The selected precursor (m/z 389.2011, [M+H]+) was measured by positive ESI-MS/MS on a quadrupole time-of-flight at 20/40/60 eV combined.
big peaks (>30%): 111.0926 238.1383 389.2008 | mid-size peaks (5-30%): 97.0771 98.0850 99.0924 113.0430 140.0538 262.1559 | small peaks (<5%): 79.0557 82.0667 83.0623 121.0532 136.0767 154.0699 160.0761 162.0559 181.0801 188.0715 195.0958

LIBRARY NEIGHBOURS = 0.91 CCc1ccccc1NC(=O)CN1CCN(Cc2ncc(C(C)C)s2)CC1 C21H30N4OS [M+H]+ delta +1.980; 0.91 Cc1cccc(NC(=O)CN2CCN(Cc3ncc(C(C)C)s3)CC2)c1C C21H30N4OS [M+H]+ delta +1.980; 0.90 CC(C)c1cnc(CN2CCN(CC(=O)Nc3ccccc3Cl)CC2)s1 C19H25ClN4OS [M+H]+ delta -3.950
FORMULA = C20H28N4O2S
FRAGMENTS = 262.1559 C14H20N3O2+; 238.1383 C12H20N3S+; 111.0926 C6H11N2+
GROUPS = amide; methoxy; tertiary amine; benzene ring; piperazine; thiazole
SMILES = COc1ccccc1NC(=O)CN1CCN(Cc2ncc(C(C)C)s2)CC1
NAME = N-(2-methoxyphenyl)-2-(4-{[5-(propan-2-yl)-1,3-thiazol-2-yl]methyl}piperazin-1-yl)acetamide
